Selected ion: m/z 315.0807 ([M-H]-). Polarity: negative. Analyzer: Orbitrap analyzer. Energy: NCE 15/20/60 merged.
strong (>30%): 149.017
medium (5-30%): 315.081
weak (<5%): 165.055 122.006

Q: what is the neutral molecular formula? C16H16N2O3S
Tentative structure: CC1=CCC(C(=O)O)C(C(=O)Nc2nc3ccccc3s2)C1
